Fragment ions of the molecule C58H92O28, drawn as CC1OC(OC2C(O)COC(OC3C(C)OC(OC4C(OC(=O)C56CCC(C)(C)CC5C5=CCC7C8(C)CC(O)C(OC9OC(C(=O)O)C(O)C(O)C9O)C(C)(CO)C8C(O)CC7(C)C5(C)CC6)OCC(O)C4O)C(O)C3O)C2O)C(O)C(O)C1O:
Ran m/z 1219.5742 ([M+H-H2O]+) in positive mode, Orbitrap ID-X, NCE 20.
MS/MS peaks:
<peaks>
[111.0438, 37] C6H7O2+
[225.0757, 32]
[279.1075, 44] C11H19O8+
[293.1241, 34] C12H21O8+
[405.3150, 37]
[433.3105, 38]
[451.3213, 99]
[469.3308, 100]
</peaks>
